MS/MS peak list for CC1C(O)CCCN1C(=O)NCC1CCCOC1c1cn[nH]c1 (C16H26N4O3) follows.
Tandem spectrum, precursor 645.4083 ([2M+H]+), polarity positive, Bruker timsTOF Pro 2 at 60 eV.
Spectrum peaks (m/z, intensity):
98.097 / 267;
99.081 / 89;
114.092 / 48;
116.107 / 243;
121.076 / 210;
135.092 / 39;
142.087 / 394;
147.092 / 83;
153.103 / 1000;
159.113 / 151;
165.103 / 189;
171.113 / 361
CCS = 258.9
